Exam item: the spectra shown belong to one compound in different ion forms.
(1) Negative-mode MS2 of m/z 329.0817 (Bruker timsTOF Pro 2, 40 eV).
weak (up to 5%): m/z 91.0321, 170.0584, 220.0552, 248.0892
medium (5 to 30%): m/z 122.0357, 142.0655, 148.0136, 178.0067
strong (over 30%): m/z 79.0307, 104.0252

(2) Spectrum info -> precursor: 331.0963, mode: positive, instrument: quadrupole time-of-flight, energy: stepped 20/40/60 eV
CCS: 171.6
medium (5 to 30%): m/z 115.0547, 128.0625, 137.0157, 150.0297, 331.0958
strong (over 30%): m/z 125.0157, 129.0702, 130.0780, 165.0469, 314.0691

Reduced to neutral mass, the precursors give 330.0890 from 329.0817 as [M-H]-; 330.0890 from 331.0963 as [M+H]+.
Formula: C16H15ClN4O2. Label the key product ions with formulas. from the [M+H]+ precursor, 314.0691 C16H13ClN3O2+; 165.0469 C10H10Cl+; 130.0780 C10H10+; 129.0702 C10H9+; 125.0157 C7H6Cl+. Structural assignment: NC(=O)c1nccnc1C(=O)NCC1(c2ccccc2Cl)CC1.
